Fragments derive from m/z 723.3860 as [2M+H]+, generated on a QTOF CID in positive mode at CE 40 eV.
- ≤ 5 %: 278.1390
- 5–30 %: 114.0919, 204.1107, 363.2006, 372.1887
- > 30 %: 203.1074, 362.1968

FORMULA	C20H27NO5
SMILES	O=C(O)CN(C(=O)c1cccc(OC2CCCCC2)c1)C1CCOCC1
NAME	2-{1-[3-(cyclohexyloxy)phenyl]-N-(oxan-4-yl)formamido}acetic acid
